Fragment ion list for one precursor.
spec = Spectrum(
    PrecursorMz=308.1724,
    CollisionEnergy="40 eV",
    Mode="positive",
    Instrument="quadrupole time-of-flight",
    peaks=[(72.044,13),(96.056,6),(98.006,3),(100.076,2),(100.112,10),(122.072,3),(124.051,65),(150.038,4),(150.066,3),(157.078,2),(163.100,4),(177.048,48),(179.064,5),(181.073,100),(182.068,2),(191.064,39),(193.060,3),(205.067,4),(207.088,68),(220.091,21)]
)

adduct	[M+H]+
neutral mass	307.1644
precursor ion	C14H22N5O3+
fragments	163.100 C8H11N4+; 100.112 C6H14N+; 72.044 C3H6NO+
formula	C14H21N5O3
rdbe	7
groups	amide, imidazole, pyrimidine
smiles	CC(C(=O)NC(C)(C)C)n1cnc2c1c(=O)n(C)c(=O)n2C
